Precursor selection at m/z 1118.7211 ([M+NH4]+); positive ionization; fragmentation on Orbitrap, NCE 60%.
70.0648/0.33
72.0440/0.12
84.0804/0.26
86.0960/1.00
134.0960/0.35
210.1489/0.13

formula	C60H92N8O11
fragments	86.0960 C5H12N+; 70.0648 C4H8N+
rdbe	19
class	Peptidomimetics
groups	lactone, lactam, alcohol, benzene ring, pyrrolidine
smiles	CCC(C)C1NC(=O)C2CCCN2C(=O)C(Cc2ccccc2)N(C)C(=O)C(Cc2ccccc2)NC(=O)C(C(C)C)N(C)C(=O)C(C(C)CC)OC(=O)C(C(C)(C)O)N(C)C(=O)C(CC(C)C)NC(=O)C(C(C)C)N(C)C1=O
name	Aureobasidin A
main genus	Aureobasidium
